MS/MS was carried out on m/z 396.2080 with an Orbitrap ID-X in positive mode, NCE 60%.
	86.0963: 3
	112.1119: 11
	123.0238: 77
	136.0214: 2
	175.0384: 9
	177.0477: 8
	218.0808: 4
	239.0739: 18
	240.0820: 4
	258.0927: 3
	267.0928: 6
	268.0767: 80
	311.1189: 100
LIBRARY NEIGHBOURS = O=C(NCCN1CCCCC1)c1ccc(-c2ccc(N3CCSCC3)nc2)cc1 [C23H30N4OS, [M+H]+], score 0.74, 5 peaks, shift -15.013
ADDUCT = [M+H]+
FORMULA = C23H26FN3O2
GROUPS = amide; tertiary amine; benzene ring; piperidine; aryl fluoride
SMILES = O=C(NCCN1CCCCC1)c1ccc2c(c1)N(C(=O)c1ccc(F)cc1)CC2
